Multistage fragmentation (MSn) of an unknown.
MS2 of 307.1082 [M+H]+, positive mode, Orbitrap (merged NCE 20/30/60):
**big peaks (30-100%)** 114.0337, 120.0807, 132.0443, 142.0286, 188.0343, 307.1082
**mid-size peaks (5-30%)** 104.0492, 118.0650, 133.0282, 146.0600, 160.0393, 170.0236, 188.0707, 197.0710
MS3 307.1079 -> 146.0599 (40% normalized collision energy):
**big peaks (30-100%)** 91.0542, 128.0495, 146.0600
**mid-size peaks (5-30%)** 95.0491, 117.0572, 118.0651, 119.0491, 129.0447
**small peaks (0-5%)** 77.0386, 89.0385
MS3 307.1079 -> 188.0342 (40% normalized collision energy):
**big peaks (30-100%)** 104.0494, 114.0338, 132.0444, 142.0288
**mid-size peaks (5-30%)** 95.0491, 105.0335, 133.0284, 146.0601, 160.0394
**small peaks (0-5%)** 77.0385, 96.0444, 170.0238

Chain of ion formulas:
C18H15N2O3+ -(C9H7NO2)-> C9H8NO+
C18H15N2O3+ -(C8H9N)-> C10H6NO3+
{"formula": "C18H14N2O3", "class": "Phenylpropanoids and polyketides > Cinnamic acids and derivatives > Hydroxycinnamic acids and derivatives", "smiles": "N#CC(=Cc1ccc(O)c(O)c1)C(=O)N1CCc2ccccc21", "name": "Tyrphostin AG 528"}
